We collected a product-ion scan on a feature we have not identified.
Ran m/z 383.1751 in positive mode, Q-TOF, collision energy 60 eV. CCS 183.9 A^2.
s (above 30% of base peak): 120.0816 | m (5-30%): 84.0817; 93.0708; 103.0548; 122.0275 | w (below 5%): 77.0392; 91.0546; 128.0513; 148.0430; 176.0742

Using [M+H]+, the arithmetic 383.1751 - 1.0073 gives 382.1678 Da for M.
Of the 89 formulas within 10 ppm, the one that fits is C17H26N4O4S (+0.9 ppm, RDBE 7).
Diagnostic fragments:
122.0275 C3H8NO2S+, loss of C14H19N3O2
120.0816 C8H10N+, loss of C9H17N3O4S; phenylalanine immonium
103.0548 C8H7+, loss of C9H20N4O4S
93.0708 C7H9+, loss of C10H18N4O4S
84.0817 C5H10N+, loss of C12H17N3O4S; tetrahydropyridinium (piperidine type)
77.0392 C6H5+, loss of C11H22N4O4S; phenyl
Suggested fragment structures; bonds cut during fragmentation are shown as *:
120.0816 *NC(*)Cc1ccccc1
103.0548 *C(*)Cc1ccccc1
93.0708 *Cc1ccccc1
84.0817 *C1CCN(*)CC1
Assigned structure CCS(=O)(=O)N1CCC(NC(=O)C(Cc2ccccc2)NC(N)=O)CC1; molecular formula C17H26N4O4S.
